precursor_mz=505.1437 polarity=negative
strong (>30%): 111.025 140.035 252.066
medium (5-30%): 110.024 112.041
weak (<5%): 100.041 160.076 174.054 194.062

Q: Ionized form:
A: [2M-H]-
Q: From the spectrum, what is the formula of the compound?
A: C12H12FNO4
Q: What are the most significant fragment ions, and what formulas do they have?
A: 160.076 C10H10NO-; 140.035 C6H6NO3-; 111.025 C6H4FO-; 110.024 C5H4NO2-; 100.041 C4H6NO2-
Q: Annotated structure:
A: O=C(COc1ccccc1F)NC1(C(=O)O)CC1
Q: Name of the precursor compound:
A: 1-[2-(2-fluorophenoxy)acetamido]cyclopropane-1-carboxylic acid
Q: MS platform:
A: Bruker timsTOF Pro 2
Q: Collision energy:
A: 40 eV
Q: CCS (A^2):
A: 213.5
